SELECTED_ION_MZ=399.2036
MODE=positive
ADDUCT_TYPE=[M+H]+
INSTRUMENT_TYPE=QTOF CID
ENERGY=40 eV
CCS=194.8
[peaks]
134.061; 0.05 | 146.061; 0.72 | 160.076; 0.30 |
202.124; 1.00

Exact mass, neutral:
398.1954
What's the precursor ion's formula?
C21H27N4O4+
Key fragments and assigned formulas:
202.124 C13H16NO+, 160.076 C10H10NO+, 146.061 C9H8NO+
Annotation, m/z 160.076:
C10H10NO+
Mass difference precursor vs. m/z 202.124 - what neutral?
C8H11N3O3
Composition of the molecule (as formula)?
C21H26N4O4
Total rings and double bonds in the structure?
11
Which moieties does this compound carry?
amide, lactam, imide, urea, benzene ring, piperidine
What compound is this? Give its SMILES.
N1(C(CC(C)C)C(=O)N2CCCC3(C2)NC(=O)NC3=O)Cc2ccccc2C1=O
